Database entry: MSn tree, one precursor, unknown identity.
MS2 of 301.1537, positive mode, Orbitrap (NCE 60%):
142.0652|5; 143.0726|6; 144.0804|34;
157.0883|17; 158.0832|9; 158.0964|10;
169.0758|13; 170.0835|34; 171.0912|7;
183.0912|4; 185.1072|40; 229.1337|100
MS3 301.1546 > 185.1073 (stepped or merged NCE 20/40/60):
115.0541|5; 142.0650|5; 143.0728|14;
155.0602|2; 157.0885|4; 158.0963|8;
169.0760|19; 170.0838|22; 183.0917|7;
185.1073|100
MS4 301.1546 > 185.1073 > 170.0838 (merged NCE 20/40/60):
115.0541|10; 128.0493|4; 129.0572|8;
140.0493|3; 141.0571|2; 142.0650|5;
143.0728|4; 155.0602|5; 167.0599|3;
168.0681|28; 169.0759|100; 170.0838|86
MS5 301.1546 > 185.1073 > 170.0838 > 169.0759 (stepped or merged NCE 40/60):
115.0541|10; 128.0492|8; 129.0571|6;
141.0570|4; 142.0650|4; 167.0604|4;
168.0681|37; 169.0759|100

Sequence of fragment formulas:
C17H21N2O3+ -(C5H8O3)-> C12H13N2+ -(CH3)-> C11H10N2+ -(H)-> C11H9N2+
- The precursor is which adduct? [M+H]+
- Determine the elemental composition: C17H20N2O3
- Give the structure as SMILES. CCOC(=O)c1cnc2ccc(C)cc2c1N1CCOCC1
- What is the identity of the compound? ethyl 6-methyl-4-(4-morpholinyl)-3-quinolinecarboxylate
